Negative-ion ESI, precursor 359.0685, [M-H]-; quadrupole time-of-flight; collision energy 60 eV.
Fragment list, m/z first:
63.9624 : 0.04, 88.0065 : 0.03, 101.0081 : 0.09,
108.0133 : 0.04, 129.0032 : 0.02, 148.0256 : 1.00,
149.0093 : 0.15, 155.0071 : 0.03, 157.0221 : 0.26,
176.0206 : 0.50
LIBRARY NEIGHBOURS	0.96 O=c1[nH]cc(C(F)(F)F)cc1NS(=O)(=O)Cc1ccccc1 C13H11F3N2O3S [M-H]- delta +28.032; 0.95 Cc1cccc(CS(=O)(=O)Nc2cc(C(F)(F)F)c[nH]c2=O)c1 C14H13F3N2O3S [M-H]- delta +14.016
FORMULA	C15H15F3N2O3S
FRAGMENTS	157.0221 C6H3F2N2O-; 88.0065 C5N2-; 63.9624 O2S-
SMILES	CCc1ccc(CS(=O)(=O)Nc2cc(C(F)(F)F)c[nH]c2=O)cc1
